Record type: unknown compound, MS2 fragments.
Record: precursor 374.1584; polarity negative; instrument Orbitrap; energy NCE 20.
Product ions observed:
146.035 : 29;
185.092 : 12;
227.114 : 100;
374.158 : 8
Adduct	[M-H]-
Neutral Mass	375.1655
Precursor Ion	C16H20N7O4-
Fragments	227.114 C9H15N4O3-
Formula	C16H21N7O4
Groups	carboxylic acid, amide, guanidine, benzene ring
Smiles	n1nc2ccccc2c(=O)n1CCC(=O)NC(CCCN=C(N)N)C(=O)O
